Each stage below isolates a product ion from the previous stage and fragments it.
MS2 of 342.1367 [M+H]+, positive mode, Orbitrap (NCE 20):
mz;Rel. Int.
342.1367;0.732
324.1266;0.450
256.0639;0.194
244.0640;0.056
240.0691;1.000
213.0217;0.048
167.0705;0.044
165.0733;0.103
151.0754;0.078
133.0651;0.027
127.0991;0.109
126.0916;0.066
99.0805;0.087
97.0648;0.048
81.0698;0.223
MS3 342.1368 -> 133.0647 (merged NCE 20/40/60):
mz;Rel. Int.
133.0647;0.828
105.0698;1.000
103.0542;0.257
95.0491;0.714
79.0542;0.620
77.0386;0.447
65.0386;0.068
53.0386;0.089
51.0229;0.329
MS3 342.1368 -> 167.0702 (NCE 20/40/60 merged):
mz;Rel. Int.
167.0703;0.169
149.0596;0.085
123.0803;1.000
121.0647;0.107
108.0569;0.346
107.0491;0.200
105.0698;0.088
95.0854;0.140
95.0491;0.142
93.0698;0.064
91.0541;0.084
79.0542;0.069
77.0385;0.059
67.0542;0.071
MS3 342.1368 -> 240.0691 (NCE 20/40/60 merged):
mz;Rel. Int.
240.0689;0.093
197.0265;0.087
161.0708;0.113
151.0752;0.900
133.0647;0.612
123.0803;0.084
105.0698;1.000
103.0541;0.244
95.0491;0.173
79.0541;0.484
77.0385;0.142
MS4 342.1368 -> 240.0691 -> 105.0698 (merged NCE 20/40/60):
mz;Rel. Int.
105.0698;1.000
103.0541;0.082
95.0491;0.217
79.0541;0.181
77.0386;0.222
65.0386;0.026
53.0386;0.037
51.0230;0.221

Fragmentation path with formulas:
C16H24NO5S+ -(C7H15NO4S)-> C9H9O+
C16H24NO5S+ -(C5H10O2)-> C11H14NO3S+ -(C3H5NO3S)-> C8H9+
Q: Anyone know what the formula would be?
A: C16H23NO5S
Q: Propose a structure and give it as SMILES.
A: C1CCC(CN(C)S(=O)(=O)c2cc(C(=O)O)cc(C)c2C)CO1
